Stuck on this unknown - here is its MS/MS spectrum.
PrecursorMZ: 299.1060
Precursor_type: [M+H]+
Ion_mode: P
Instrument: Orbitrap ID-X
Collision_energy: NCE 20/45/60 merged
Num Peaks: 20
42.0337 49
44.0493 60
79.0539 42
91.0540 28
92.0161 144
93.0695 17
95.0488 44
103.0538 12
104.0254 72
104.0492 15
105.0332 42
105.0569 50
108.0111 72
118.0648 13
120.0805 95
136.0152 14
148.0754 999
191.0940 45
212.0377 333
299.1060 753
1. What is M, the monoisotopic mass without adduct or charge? 298.0987
2. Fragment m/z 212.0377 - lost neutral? C4H9NO
3. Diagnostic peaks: 105.0332 = benzoyl
4. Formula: C13H18N2O4S
5. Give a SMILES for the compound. CN(C)S(=O)(=O)c1ccc(C(=O)N2CC(CO)C2)cc1
